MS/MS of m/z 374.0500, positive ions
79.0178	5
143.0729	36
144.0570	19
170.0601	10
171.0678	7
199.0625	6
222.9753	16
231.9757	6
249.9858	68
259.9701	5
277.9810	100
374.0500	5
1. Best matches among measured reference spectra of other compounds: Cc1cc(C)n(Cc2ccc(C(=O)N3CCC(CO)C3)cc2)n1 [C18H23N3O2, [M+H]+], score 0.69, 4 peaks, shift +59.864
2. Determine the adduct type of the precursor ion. [M+H]+
3. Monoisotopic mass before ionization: 373.0426
4. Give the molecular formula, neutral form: C17H16BrN3O2
5. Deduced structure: Cc1cc(C)n(Cc2ccc(C(=O)Nc3cccc(Br)c3)o2)n1
6. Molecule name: N-(3-bromophenyl)-5-[(3,5-dimethyl-1H-pyrazol-1-yl)methyl]-2-furamide
7. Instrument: Orbitrap ID-X
8. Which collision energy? merged NCE 20/30/60
